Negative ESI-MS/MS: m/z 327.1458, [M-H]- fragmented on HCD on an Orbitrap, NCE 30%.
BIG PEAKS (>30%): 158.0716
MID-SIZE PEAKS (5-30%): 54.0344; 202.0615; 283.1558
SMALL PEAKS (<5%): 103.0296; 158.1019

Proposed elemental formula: C17H20N4O3
What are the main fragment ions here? 283.1558 C16H19N4O-; 158.0716 C9H8N3-; 54.0344 C3H4N-
Give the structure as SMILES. Cn1nc(-c2ccncc2)cc1C(=O)N1CCCCC1CC(=O)O
